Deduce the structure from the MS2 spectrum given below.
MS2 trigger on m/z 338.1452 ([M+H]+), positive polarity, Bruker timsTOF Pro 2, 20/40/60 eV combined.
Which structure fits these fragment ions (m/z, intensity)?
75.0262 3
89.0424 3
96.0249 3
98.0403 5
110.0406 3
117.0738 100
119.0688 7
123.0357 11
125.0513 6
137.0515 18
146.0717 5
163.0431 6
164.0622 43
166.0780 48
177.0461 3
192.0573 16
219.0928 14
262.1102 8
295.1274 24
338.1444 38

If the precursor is [M+H]+, then M = 338.1452 - 1.0073 = 337.1379 Da.
Within 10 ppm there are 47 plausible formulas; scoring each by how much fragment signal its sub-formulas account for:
C15H20FN5OS +2.0 ppm, 98%
C10H15F4N9 -2.2 ppm, 91%
C13H25FN3O2PS -2.9 ppm, 86%
C18H19N5S +5.4 ppm, 84%
C10H23N7O2S2 +7.3 ppm, 90%
Under C15H20FN5OS, m/z 89.0424 reads as C4H9S+; under C10H15F4N9 it has no valid formula.
Highest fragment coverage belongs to C15H20FN5OS, which deviates by +2.0 ppm and has RDBE 8.
How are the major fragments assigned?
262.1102 C12H13FN5O+, loss of C3H8S
163.0431 C7H4FN4+, loss of C8H17NOS
117.0738 C6H13S+, loss of C9H8FN5O
110.0406 C6H5FN+, loss of C9H16N4OS
89.0424 C4H9S+, loss of C11H12FN5O
75.0262 C3H7S+, loss of C12H14FN5O
So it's CCSC(C(=O)Nc1cc(-n2nnnc2C)ccc1F)C(C)C, which fits C15H20FN5OS.
